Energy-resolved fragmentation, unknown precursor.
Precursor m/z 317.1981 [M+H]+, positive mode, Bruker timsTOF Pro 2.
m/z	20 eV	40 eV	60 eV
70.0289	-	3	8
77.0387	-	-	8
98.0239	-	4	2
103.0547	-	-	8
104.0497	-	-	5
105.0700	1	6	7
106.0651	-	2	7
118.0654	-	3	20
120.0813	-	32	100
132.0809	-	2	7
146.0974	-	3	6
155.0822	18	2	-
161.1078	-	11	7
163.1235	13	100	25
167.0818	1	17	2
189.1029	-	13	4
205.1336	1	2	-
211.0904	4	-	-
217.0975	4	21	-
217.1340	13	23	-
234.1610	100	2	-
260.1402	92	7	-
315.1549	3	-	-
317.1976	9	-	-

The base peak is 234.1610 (C13H20N3O+) when the collision energy is low and 120.0813 (C8H10N+) when it is high.
fragments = 260.1402 C14H18N3O2+, 234.1610 C13H20N3O+, 217.1340 C13H17N2O+, 217.0975 C12H13N2O2+, 189.1029 C11H13N2O+, 167.0818 C8H11N2O2+, 163.1235 C10H15N2+, 161.1078 C10H13N2+
formula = C17H24N4O2
smiles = O=C(NCCC(=O)N1CCN(c2ccccc2)CC1)NC1CC1
name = 3-cyclopropyl-1-[3-oxo-3-(4-phenylpiperazin-1-yl)propyl]urea
